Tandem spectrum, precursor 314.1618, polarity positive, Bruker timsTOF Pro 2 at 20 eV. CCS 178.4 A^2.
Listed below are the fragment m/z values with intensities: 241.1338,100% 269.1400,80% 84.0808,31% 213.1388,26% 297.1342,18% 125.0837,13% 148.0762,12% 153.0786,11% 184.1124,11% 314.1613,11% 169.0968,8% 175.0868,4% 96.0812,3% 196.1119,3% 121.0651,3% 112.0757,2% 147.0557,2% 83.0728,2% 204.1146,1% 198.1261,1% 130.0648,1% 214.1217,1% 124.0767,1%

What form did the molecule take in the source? [M+H]+. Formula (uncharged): C16H19N5O2. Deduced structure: NC(=O)C1(NC(=O)Cn2cc(-c3ccccc3)nn2)CCCC1.
